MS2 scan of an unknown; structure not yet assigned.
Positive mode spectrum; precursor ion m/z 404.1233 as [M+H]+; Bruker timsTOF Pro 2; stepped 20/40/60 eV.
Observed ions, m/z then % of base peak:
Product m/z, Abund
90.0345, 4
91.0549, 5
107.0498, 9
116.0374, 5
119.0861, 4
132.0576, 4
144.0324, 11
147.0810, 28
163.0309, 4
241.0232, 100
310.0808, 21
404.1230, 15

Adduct [M+H]+ -> M = 404.1233 - 1.0073 = 403.1160 Da
At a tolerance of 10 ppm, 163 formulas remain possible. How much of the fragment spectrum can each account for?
C17H18ClN7O3 +0.1 ppm, 100%
C14H21N5O7S -0.4 ppm, 100%
C16H18N7O4P +0.6 ppm, 100%
C22H17N3O5 -2.0 ppm, 100%
C20H16F3N3O3 +4.1 ppm, 100%
Fragment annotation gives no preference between C20H16F3N3O3 and C22H17N3O5; C20H16F3N3O3 is the formula (+4.1 ppm, RDBE 13).
Taking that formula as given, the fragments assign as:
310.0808 C14H11F3N3O2+, loss of C6H6O
241.0232 C10H4F3N2O2+, loss of C10H13NO
116.0374 C7H4N2+, loss of C13H13F3NO3
Fragmentation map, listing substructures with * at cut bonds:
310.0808 *C1CCCN1C(=O)c1cccc(-c2noc(C(F)(F)F)n2)c1
241.0232 *C(=O)c1cccc(-c2noc(C(F)(F)F)n2)c1
Assigned: 4-(1-{3-[5-(trifluoromethyl)-1,2,4-oxadiazol-3-yl]benzoyl}pyrrolidin-2-yl)phenol / C20H16F3N3O3 / O=C(c1cccc(-c2noc(C(F)(F)F)n2)c1)N1CCCC1c1ccc(O)cc1
